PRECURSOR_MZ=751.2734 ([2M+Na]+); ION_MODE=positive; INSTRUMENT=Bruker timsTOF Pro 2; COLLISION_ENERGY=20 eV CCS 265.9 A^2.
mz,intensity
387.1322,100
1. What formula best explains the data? C21H20N2O4
